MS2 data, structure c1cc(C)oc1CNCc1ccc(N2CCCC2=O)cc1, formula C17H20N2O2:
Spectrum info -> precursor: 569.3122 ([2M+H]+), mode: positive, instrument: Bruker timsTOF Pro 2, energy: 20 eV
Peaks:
95.0490 23 C6H7O+
174.0910 92 C11H12NO+
175.0898 2
191.1203 39
256.1343 17 C16H18NO2+
257.1294 3 C15H17N2O2+
285.1610 100 C17H21N2O2+
